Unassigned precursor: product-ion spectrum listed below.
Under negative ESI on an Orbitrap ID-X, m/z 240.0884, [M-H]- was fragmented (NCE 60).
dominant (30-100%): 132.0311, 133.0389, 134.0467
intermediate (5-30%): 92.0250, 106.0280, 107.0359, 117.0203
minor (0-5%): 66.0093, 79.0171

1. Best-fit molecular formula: C12H11N5O
2. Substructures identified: phenol; aniline nitrogen; benzene ring; imidazole; pyrimidine
3. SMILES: Oc1cccc(CNc2ncnc3nc[nH]c23)c1
